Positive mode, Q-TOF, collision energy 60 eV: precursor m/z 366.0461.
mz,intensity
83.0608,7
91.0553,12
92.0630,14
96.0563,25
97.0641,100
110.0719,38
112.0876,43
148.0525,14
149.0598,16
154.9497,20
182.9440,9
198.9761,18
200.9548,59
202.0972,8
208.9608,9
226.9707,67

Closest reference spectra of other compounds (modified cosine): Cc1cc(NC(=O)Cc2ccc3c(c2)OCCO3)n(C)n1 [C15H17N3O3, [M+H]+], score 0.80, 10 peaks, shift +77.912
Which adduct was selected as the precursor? [M+H]+
State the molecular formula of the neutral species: C15H16BrN3O3
Label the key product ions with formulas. 226.9707 C9H8BrO2+; 200.9548 C7H6BrO2+; 112.0876 C5H10N3+; 110.0719 C5H8N3+; 96.0563 C4H6N3+
Annotated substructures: amide; benzene ring; pyrazole; aryl bromide
Proposed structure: CN(C(=O)Cc1cc2c(cc1Br)OCCO2)c1ccn(C)n1
